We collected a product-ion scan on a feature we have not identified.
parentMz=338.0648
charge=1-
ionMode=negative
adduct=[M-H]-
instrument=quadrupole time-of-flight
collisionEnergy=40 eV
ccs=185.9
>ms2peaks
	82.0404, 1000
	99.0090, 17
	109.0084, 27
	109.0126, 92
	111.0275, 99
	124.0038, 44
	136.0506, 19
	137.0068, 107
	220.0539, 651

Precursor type [M-H]-; M(neutral) = 338.0648 + 1.0073 = 339.0721 Da.
Of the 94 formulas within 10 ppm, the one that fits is C14H17N3O3S2 (+2.8 ppm, RDBE 8).
Assigned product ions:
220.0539 C10H10N3OS-, loss of C4H6O2S
137.0068 C7H5OS-, loss of C7H11N3O2S
111.0275 C6H7S-, loss of C8H9N3O3S
109.0126 C6H5S-, loss of C8H11N3O3S
82.0404 C3H4N3-, loss of C11H12O3S2
Thus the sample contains N-[1-(1,1-dioxo-1lambda6-thiolan-3-yl)-1H-pyrazol-5-yl]-3-(thiophen-2-yl)propanamide (C14H17N3O3S2), drawn as O=C(CCc1cccs1)Nc1ccnn1C1CCS(=O)(=O)C1.
